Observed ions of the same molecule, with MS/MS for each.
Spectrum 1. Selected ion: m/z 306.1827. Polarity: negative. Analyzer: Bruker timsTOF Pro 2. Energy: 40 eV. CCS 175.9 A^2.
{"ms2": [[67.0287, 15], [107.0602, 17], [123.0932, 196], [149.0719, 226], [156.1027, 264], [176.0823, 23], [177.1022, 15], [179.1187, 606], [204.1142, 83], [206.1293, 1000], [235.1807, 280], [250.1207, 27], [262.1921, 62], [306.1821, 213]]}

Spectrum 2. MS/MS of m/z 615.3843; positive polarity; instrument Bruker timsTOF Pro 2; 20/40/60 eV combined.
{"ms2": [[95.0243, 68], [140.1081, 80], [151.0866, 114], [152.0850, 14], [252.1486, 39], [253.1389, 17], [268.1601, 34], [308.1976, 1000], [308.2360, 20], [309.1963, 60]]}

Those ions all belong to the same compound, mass 307.1900 from 306.1827 as [M-H]-, 307.1885 from 615.3843 as [2M+H]+.
Which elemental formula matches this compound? C16H25N3O3. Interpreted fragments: from the [2M+H]+ precursor, 308.1976 C16H26N3O3+, 151.0866 C8H11N2O+, 140.1081 C8H14NO+, 95.0243 C4H3N2O+. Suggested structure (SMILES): CC(C)(C)n1cc(C(=O)N2CCCC(CCC(=O)O)C2)cn1.
